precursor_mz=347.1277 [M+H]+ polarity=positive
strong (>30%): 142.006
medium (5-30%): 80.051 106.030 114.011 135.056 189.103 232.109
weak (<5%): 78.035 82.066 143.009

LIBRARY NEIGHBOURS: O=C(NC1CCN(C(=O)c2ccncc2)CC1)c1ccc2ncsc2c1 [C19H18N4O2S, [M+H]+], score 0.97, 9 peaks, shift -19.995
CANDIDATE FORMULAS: C17H19ClN4O2 (+2.2 ppm), C13H17F3N6S (+4.8 ppm), C12H25ClFN2O4P (-5.9 ppm), C14H22F4O3S (-6.2 ppm); 87 CHNOPSFCl formulas within 10 ppm
FORMULA: C17H19ClN4O2
SMILES: c1(C(=O)N2CCC(NC(=O)c3cc(Cl)cn3C)CC2)ccncc1
NAME: 4-chloro-1-methyl-N-[1-(pyridine-4-carbonyl)piperidin-4-yl]-1H-pyrrole-2-carboxamide
INSTRUMENT: Bruker timsTOF Pro 2
COLLISION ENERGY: 40 eV
CCS: 195.8
